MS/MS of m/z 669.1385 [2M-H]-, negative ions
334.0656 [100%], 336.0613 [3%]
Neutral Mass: 335.0724
Formula: C17H15ClFNO3
Rdbe: 10
Instrument: Bruker timsTOF Pro 2
Collision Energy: 20 eV
Ccs: 244.5
